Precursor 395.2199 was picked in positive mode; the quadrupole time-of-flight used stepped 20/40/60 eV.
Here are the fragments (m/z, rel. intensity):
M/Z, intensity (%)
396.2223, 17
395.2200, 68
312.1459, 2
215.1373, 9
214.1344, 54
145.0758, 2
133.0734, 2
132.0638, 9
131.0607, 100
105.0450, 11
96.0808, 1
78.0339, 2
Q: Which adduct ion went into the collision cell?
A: [M+H]+
Q: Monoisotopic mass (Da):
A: 394.2117
Q: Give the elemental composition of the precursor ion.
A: C21H27N6O2+
Q: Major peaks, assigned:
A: 214.1344 C13H16N3+; 131.0607 C8H7N2+; 105.0450 C6H5N2+
Q: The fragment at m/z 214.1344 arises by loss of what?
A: C8H11N3O2
Q: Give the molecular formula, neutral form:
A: C21H26N6O2
Q: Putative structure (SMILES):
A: O=c1cc(N2CCOCC2)cnn1C1CCCN(Cc2cn3ccccc3n2)C1
Q: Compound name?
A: 2-[1-({imidazo[1,2-a]pyridin-2-yl}methyl)piperidin-3-yl]-5-(morpholin-4-yl)-2,3-dihydropyridazin-3-one
